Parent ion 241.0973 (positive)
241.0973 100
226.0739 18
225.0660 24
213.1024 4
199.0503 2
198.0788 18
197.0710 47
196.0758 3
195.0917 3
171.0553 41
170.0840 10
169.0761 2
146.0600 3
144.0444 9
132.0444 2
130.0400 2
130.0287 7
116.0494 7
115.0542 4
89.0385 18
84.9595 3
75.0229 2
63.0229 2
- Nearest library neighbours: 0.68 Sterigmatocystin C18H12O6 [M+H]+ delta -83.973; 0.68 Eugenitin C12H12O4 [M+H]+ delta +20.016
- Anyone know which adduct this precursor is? [M+H]+
- Possible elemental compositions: C14H12N2O2 (+0.6 ppm), C7H12N8S (-2.2 ppm), C6H16N4O4S (+3.3 ppm); 9 CHNOPSFCl formulas within 5 ppm
- what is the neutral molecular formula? C14H12N2O2
- Identify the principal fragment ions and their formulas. 226.0739 C13H10N2O2+, 225.0660 C13H9N2O2+, 213.1024 C13H13N2O+, 198.0788 C12H10N2O+, 197.0710 C12H9N2O+, 171.0553 C10H7N2O+, 170.0840 C11H10N2+, 89.0385 C7H5+
- Structure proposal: c1ccc2c(c1)C(=O)C(=O)c1[nH]c(C(C)C)nc1-2
- Instrument: Orbitrap ID-X, MSn scans merged into one pseudo-MS2
- CE: stepped or merged NCE 20/40/45/60
